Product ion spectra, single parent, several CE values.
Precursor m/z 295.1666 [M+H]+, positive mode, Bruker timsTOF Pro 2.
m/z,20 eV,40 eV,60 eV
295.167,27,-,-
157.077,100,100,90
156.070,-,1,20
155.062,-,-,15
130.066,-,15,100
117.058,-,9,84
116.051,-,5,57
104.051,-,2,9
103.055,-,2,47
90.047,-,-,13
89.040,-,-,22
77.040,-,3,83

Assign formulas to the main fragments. 157.077 C10H9N2+; 156.070 C10H8N2+; 155.062 C10H7N2+; 77.040 C6H5+. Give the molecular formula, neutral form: C16H18N6. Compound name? N-[(1-phenyl-1H-pyrazol-3-yl)methyl]-5H,6H,7H,8H-[1,2,4]triazolo[1,5-a]pyridin-6-amine. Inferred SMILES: c1ccc(-n2ccc(CNC3CCc4ncnn4C3)n2)cc1.
